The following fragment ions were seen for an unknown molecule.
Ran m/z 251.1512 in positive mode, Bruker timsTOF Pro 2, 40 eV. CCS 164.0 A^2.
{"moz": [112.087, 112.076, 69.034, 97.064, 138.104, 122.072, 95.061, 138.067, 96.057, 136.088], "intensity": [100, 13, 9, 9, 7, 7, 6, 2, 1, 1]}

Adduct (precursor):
[M+H]+
Proposed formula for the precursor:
C12H19N4O2+
Identify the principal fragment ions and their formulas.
138.104 C7H12N3+; 122.072 C6H8N3+; 112.087 C5H10N3+; 112.076 C6H10NO+; 97.064 C6H9O+; 95.061 C5H7N2+; 69.034 C4H5O+
Identify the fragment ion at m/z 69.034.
C4H5O+
Molecular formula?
C12H18N4O2
Anyone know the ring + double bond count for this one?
6
Functional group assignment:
amide, lactam, pyrazole
Any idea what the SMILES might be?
C1C(=O)NC(C(=O)Nc2cc(C)n(C)n2)CC1C
What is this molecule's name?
(2S,4S)-N-(1,5-dimethyl-1H-pyrazol-3-yl)-4-methyl-6-oxopiperidine-2-carboxamide
